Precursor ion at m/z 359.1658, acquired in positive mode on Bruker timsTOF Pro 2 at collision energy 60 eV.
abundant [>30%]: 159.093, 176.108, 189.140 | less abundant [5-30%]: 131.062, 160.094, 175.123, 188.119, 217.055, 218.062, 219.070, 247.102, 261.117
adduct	[M+H]+
neutral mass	358.1576
precursor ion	C17H23N6OS+
formula	C17H22N6OS
name	N,N-diethyl-4-(4-methyl-5-{[(3-methyl-1,2,4-oxadiazol-5-yl)methyl]sulfanyl}-4H-1,2,4-triazol-3-yl)aniline
smiles	CCN(CC)c1ccc(-c2nnc(SCc3nc(C)no3)n2C)cc1
